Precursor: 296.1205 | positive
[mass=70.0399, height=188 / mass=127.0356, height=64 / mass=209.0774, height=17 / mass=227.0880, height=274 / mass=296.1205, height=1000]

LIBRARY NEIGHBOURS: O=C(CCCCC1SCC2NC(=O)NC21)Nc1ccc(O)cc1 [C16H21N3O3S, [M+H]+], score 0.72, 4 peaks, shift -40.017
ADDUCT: [M+H]+
FORMULA: C14H15F2N3O2
SMILES: OCC1COC(Cn2cncn2)(c2ccc(F)cc2F)C1
INSTRUMENT: Orbitrap ID-X
COLLISION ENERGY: 15% (normalized)
